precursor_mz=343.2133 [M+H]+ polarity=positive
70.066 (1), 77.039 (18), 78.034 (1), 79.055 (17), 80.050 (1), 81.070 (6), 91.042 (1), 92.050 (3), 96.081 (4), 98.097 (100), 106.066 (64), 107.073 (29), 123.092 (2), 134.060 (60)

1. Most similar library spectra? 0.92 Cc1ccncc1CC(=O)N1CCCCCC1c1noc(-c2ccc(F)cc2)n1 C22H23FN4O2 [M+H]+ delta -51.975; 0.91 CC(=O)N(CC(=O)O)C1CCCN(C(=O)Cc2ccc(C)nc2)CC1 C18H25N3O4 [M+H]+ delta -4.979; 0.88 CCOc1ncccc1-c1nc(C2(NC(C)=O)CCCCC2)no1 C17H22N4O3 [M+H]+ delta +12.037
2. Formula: C19H26N4O2
3. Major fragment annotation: 134.060 C8H8NO+, 106.066 C7H8N+, 98.097 C6H12N+
4. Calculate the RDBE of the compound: 9
5. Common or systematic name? 2-(6-methylpyridin-3-yl)-1-{2-[5-(propan-2-yl)-1,2,4-oxadiazol-3-yl]azepan-1-yl}ethan-1-one
6. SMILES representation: Cc1ccc(CC(=O)N2CCCCCC2c2noc(C(C)C)n2)cn1
7. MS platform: Bruker timsTOF Pro 2
8. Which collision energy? 60 eV
9. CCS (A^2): 192.0
